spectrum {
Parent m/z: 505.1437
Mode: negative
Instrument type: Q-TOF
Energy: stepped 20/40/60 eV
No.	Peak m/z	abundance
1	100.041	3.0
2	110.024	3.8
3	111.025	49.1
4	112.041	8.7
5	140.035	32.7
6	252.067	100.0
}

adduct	[2M-H]-
formula	C12H12FNO4
fragments	140.035 C6H6NO3-, 111.025 C6H4FO-, 110.024 C5H4NO2-
smiles	O(CC(=O)NC1(C(=O)O)CC1)c1ccccc1F
name	1-[2-(2-fluorophenoxy)acetamido]cyclopropane-1-carboxylic acid
